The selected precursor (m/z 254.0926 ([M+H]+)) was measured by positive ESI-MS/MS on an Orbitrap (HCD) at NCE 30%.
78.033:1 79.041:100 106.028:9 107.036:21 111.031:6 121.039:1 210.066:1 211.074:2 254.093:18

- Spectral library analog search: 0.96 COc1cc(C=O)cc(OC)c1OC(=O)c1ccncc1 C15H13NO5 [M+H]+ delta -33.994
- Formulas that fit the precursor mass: C14H11N3O2 (+0.8 ppm), C9H14F3N3S (-2.9 ppm), C8H17Cl2N5 (-3.1 ppm); 8 CHNOPSFCl formulas within 5 ppm
- Formula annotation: C14H11N3O2
- Report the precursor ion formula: C14H12N3O2+
- Fragment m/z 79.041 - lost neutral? C9H7N2O2
- Deduced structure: COc1ccccc1-c1noc(-c2ccncc2)n1
